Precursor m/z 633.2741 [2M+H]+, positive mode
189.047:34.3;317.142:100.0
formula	C16H17FN4O2
instrument	Bruker timsTOF Pro 2
collision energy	stepped 20/40/60 eV
ccs	240.8
